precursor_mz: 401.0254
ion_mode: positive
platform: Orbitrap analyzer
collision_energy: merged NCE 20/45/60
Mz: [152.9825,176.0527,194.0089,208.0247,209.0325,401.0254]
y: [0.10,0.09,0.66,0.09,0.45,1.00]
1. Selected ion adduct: [M+H]+
2. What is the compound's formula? C16H14F2N2O2S3
3. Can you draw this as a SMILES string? CCc1nc(-c2cc(S(=O)(=O)Nc3ccc(F)cc3F)c(C)s2)cs1
